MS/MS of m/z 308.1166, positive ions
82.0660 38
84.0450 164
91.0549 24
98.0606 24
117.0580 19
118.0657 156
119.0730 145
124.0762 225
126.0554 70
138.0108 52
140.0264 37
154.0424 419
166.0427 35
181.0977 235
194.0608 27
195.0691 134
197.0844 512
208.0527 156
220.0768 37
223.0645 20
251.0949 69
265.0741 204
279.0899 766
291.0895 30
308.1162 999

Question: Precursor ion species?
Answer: [M+H]+
Question: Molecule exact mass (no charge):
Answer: 307.1088
Question: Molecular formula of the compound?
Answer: C15H18ClN3O2
Question: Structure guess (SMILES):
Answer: O=C1CC(C(=O)N2CCN(c3ccccc3Cl)CC2)CN1
Question: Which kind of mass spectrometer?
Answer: Bruker timsTOF Pro 2
Question: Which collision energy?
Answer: stepped 20/40/60 eV
Question: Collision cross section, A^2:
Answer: 174.8
